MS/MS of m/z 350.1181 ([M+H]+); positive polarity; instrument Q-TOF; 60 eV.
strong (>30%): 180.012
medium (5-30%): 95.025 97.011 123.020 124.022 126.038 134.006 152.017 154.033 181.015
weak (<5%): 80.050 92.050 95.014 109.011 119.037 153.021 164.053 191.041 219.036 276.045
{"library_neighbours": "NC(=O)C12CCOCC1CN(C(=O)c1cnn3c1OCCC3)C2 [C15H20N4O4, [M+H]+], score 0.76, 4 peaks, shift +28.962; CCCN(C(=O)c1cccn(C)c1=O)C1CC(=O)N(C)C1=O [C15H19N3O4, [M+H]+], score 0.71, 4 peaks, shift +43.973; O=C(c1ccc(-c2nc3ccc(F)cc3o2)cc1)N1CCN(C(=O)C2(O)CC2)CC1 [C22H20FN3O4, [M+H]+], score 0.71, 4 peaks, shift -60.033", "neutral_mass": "349.1096", "formula": "C16H19N3O4S", "precursor_ion": "C16H20N3O4S+", "smiles": "CCCn1nc(C(=O)Nc2sc(C)c(C)c2C(=O)OC)ccc1=O"}
